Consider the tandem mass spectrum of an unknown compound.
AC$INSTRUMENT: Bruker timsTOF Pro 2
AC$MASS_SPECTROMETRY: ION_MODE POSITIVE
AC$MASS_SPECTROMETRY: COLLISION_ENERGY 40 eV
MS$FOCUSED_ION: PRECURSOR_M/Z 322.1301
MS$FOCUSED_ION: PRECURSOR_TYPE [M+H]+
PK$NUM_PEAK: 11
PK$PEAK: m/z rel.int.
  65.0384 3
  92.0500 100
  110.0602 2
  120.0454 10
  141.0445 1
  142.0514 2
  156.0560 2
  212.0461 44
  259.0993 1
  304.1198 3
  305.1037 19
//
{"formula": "C17H15N5O2", "smiles": "Cc1cccc(C(=O)Nc2ccc(-n3ccc(C(N)=O)n3)cc2)n1"}
